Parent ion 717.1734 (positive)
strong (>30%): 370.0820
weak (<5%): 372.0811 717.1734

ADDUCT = [2M+Na]+
NEUTRAL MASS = 347.0924
FORMULA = C18H18ClNO4
RDBE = 10
INSTRUMENT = Bruker timsTOF Pro 2
COLLISION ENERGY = 20 eV
CCS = 237.1
